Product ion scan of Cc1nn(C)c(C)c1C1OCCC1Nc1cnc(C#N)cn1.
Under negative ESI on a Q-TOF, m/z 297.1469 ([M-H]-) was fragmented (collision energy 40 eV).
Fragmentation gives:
MZ | 119.0365 | 118.0414 | 130.0416 | 109.0777 | 104.0257 | 117.0205 | 132.0571 | 92.0254 | 156.0433 | 251.1056 | 211.0860 | 297.1466 | 157.0517 | 77.0145 | 226.1092 | 267.1354 | 137.0717 | 143.0362 | 159.0672 | 116.0246
Rel. Int. | 100 | 53 | 30 | 29 | 26 | 26 | 17 | 17 | 13 | 11 | 11 | 9 | 9 | 9 | 9 | 8 | 6 | 5 | 5 | 5
CCS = 173.7
